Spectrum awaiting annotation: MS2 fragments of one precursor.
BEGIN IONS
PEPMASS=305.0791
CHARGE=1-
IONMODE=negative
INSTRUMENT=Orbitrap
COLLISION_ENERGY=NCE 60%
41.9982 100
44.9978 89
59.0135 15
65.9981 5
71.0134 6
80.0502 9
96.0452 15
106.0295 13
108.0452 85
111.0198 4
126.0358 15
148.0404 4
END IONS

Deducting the [M+HCOO]- adduct from the precursor gives 305.0791 - 44.9982 = 260.0809 Da.
Searched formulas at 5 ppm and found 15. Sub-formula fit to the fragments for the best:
C10H13FN2O5 +0.2 ppm, 100%
C11H17FN2S2 -3.2 ppm, 100%
C11H9FN6O -5.0 ppm, 100%
Fragments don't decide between C10H13FN2O5 and C11H17FN2S2 here. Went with C10H13FN2O5 (+0.2 ppm, RDBE 5).
Fragment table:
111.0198 C4H3N2O2-, loss of C7H11FO5
71.0134 C3H3O2-, loss of C8H11FN2O5
59.0135 C2H3O2-, loss of C9H11FN2O5
41.9982 CNO-, loss of C10H14FNO6; cyanate
Assign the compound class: Pyrimidine nucleosides / Pyrimidine 2-deoxyribonucleosides
The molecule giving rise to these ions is OCC1OC(n2ccc(=O)[nH]c2=O)C(C)(F)C1O (C10H13FN2O5).
